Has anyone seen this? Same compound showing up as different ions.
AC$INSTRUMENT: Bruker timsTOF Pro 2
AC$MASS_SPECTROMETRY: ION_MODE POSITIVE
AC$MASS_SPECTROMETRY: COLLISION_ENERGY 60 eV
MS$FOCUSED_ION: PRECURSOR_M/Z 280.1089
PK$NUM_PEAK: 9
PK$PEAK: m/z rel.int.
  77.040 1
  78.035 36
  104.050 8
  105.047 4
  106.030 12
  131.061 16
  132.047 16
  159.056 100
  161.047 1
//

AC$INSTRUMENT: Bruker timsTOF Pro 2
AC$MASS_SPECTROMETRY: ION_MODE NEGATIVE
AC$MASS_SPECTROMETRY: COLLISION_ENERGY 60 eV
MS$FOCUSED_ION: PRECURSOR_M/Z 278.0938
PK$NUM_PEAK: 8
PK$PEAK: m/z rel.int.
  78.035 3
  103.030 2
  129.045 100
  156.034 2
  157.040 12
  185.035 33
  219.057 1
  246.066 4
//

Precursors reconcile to 279.1016 from 280.1089 as [M+H]+; 279.1011 from 278.0938 as [M-H]-.
Which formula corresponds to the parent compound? C16H13N3O2
Annotate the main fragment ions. from the [M+H]+ precursor, 159.056 C9H7N2O+; 131.061 C8H7N2+; 106.030 C6H4NO+; 105.047 C6H5N2+; 78.035 C5H4N+
Known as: N-(8-methoxyquinolin-5-yl)pyridine-3-carboxamide
Tentative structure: COc1ccc(NC(=O)c2cccnc2)c2cccnc12
